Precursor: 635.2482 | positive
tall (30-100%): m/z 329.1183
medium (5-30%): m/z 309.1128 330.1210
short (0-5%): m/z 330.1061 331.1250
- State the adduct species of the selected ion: [2M+Na]+
- Molecule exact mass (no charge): 306.1292
- Neutral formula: C15H16F2N4O
- Which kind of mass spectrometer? Bruker timsTOF Pro 2
- CE: 60 eV
- CCS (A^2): 269.3
